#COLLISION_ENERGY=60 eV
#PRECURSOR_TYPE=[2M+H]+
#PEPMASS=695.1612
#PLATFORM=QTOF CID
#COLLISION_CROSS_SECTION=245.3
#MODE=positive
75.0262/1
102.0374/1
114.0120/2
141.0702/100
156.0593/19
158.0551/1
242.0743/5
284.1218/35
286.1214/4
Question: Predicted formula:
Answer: C16H17N3O2S2
Question: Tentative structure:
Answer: c1cccc2cccc(CS(=O)(=O)c3nnc(NCCC)s3)c12
Question: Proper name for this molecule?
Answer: 5-[(naphthalen-1-yl)methanesulfonyl]-N-propyl-1,3,4-thiadiazol-2-amine
